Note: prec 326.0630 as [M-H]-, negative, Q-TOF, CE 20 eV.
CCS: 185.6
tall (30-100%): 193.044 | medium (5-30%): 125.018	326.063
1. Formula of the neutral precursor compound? C13H17N3O3S2
2. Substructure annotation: amide; sulfonamide; thiazole
3. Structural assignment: n1c(NC(=O)C2CC2)sc2c1CCN(S(=O)(=O)C1CC1)C2
